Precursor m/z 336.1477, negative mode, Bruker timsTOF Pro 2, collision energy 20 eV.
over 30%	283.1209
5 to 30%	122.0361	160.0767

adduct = [M-H]-
formula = C18H19N5O2
smiles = Cc1cc(NC(=O)C2CN(C)C(=O)c3ccccc32)nn1CCC#N
